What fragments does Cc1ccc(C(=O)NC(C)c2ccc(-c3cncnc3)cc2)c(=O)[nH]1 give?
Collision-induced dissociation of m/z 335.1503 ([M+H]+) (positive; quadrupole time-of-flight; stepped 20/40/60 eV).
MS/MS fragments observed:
335.150[0.19] C19H19N4O2+; 200.119[0.38] C12H14N3+; 185.096[0.45]; 184.091[0.51]; 183.092[1.00] C12H11N2+;
168.069[0.14] C11H8N2+; 157.077[0.16] C10H9N2+; 156.079[0.21]; 153.067[0.37] C7H9N2O2+; 136.040[0.99] C7H6NO2+;
130.066[0.03] C9H8N+; 129.071[0.23]; 128.063[0.16]; 127.055[0.05]; 108.045[0.06] C6H6NO+
CCS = 195.9
